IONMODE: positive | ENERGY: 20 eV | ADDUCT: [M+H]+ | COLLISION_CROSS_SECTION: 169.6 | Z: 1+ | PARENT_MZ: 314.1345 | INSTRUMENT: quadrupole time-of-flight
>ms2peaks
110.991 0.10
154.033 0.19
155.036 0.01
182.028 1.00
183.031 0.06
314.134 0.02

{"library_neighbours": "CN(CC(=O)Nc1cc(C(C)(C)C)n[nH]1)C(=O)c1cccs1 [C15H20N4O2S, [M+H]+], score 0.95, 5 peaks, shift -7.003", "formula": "C14H20FN3O2S", "smiles": "N1(C(=O)CN(C)C(=O)c2ccsc2)CCNCC(C)(F)C1", "name": "N-[2-(6-fluoro-6-methyl-1,4-diazepan-1-yl)-2-oxoethyl]-N-methylthiophene-3-carboxamide"}
